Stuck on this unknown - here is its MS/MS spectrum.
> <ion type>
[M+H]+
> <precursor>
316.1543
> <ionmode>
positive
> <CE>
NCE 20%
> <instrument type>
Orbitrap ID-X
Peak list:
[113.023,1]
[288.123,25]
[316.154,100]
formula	C18H21NO4
groups	amide; benzene ring
smiles	CCCCc1ccc(NC(=O)c2cc(=O)c(OCC)co2)cc1
